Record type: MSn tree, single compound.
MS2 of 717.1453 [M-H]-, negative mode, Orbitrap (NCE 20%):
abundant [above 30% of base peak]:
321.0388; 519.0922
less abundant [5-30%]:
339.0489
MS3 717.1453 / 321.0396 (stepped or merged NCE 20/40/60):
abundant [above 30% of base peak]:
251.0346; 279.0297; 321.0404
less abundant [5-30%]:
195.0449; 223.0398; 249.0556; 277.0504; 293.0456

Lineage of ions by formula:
C36H29O16-, minus C18H20O10 gives C18H9O6-
Formula	C36H30O16
Class	Phenylpropanoids and polyketides > 2-arylbenzofuran flavonoids
Smiles	O=C(C=Cc1ccc(O)c2c1C(C(=O)OC(Cc1ccc(O)c(O)c1)C(=O)O)C(c1ccc(O)c(O)c1)O2)OC(Cc1ccc(O)c(O)c1)C(=O)O
Name	Salvianolic acid B
Main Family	Lamiaceae
